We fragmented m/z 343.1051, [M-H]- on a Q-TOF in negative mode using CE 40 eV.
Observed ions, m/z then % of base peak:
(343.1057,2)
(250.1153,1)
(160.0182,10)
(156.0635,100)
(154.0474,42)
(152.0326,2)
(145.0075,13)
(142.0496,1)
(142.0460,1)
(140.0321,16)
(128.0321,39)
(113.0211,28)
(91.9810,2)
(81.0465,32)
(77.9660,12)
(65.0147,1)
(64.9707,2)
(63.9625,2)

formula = C14H18F2N4O2S
smiles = CCN(CCNS(=O)(=O)c1cnn(C)c1)c1ccc(F)c(F)c1
